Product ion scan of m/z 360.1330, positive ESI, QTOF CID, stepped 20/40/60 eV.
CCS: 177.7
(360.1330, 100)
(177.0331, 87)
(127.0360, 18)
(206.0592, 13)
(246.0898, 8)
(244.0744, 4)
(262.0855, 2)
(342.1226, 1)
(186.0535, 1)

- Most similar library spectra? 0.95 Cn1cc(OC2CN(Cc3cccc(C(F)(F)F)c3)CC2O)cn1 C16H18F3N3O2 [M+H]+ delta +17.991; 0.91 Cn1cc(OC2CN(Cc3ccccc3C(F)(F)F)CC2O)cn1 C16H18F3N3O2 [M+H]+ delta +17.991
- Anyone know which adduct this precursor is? [M+H]+
- Possible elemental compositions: C16H17F4N3O2 (+0.1 ppm), C12H19FN7O3P (-3.8 ppm), C22H15F2N3 (+6.5 ppm); 81 CHNOPSFCl formulas within 10 ppm
- Molecular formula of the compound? C16H17F4N3O2
- Annotated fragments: 246.0898 C12H12F4N+, 244.0744 C12H10F4N+, 206.0592 C9H8F4N+
- Write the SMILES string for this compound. Cn1cc(OC2CN(Cc3ccc(F)cc3C(F)(F)F)CC2O)cn1
